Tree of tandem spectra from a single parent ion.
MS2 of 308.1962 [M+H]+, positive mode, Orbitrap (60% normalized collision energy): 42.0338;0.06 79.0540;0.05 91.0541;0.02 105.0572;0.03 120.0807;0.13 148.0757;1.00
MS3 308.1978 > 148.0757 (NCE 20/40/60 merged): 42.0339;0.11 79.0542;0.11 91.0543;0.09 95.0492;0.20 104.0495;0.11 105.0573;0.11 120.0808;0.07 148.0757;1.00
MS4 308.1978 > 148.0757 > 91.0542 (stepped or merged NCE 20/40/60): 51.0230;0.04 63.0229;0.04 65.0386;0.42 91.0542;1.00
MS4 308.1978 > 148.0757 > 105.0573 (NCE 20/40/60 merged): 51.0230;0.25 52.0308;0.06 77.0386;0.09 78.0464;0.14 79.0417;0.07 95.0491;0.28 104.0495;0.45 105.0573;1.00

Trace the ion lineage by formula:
C16H26N3O3+ -(C7H16N2O2)-> C9H10NO+ -(C2H3NO)-> C7H7+
C16H26N3O3+ -(C7H16N2O2)-> C9H10NO+ -(C2H3O)-> C7H7N+
{"formula": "C16H25N3O3", "class": "Benzoic acids and derivatives", "smiles": "CN(C)c1ccc(C(=O)NCCCCCCC(=O)NO)cc1"}
